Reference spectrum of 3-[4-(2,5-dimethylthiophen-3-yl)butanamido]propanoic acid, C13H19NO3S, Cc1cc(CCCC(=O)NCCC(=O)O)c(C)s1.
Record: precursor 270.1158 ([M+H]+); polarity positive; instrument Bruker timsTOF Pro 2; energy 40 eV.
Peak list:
```
MZ 125.043 INT 1.000;
MZ 139.059 INT 0.503;
MZ 181.069 INT 0.297;
MZ 111.027 INT 0.277;
MZ 153.074 INT 0.227;
MZ 163.058 INT 0.209;
MZ 119.086 INT 0.119;
MZ 148.034 INT 0.081;
MZ 91.055 INT 0.059;
MZ 129.071 INT 0.047;
MZ 97.012 INT 0.035;
MZ 98.061 INT 0.032
```
